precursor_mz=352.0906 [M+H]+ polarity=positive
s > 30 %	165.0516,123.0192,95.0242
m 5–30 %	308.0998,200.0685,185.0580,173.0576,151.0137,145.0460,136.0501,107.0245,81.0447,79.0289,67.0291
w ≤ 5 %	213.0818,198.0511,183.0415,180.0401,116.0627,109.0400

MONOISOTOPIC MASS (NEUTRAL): 351.0831
Which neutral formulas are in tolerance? C11H18FN5O3S2 (-0.5 ppm), C16H12F3N3O3 (+0.7 ppm), C15H14FN3O6 (-9.5 ppm), C11H19Cl2N7S (+9.6 ppm); 107 CHNOPSFCl formulas within 10 ppm
Neutral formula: C16H12F3N3O3
Fragmentation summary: 200.0685 C10H9F3N+, 185.0580 C10H8F3+, 173.0576 C9H8F3+, 151.0137 C6H3N2O3+, 136.0501 C6H6N3O+, 123.0192 C5H3N2O2+, 95.0242 C4H3N2O+, 79.0289 C4H3N2+
Q: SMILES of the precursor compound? O=C(O)c1cnc(C(=O)N2CCc3cc(C(F)(F)F)ccc3C2)cn1
Which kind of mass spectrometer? Bruker timsTOF Pro 2
Which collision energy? 40 eV
Collision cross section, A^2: 180.4
